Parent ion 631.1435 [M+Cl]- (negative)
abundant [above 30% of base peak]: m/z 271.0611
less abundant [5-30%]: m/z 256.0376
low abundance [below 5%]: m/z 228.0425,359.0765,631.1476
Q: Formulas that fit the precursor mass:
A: C27H32O15 (0.0 ppm), C28H35F2N2O4PS2 (-0.5 ppm), C15H34F5N8O5PS2 (-1.7 ppm); 429 CHNOPSFCl formulas within 5 ppm
Q: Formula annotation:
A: C27H32O15
Q: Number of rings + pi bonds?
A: 12
Q: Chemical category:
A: Organoheterocyclic compounds / Naphthopyrans
Q: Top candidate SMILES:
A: COc1cc(OC2OC(COC3OC(CO)C(O)C(O)C3O)C(O)C(O)C2O)c2c(c1)cc(O)c1c(=O)cc(C)oc12
Q: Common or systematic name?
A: Isorubrofusarin-6-O-|A-gentiobioside
Q: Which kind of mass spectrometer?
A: Orbitrap ID-X
Q: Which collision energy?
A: stepped or merged NCE 20/30/60
